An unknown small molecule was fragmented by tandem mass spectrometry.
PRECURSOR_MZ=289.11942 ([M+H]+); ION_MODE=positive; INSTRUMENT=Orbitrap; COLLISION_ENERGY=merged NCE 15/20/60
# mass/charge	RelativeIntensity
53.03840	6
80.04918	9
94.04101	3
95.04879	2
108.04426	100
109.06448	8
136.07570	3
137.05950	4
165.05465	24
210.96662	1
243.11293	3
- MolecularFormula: C15H16N2O4
- Functional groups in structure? carboxylic acid, amide, methoxy, benzene ring
- Structure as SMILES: COc1ccc(C(NC(=O)c2c[nH]cc2C)C(=O)O)cc1
